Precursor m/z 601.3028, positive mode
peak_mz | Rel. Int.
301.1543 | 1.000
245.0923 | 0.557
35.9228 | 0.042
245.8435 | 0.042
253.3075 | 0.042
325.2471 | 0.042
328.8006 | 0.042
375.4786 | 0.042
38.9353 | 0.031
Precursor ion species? [2M+H]+. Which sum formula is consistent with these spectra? C17H20N2O3. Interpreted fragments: 301.1543 C17H21N2O3+, 245.0923 C13H13N2O3+. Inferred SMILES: COc1cc(C(=O)N2CC(c3ccccc3)CC2(C)C)on1. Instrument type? Bruker timsTOF Pro 2. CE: 40 eV. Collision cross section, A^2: 246.2.
